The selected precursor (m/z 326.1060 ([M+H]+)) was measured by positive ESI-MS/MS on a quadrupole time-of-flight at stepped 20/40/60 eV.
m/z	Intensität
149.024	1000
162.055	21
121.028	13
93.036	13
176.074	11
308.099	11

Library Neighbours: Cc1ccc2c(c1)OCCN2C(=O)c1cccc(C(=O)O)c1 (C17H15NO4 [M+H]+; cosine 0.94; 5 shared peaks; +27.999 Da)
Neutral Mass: 325.0984
Formula: C15H19NO5S
Fragments: 149.024 C8H5O3+
Smiles: C1C(N(CCC)C(=O)c2cccc(C(=O)O)c2)CCS1(=O)=O
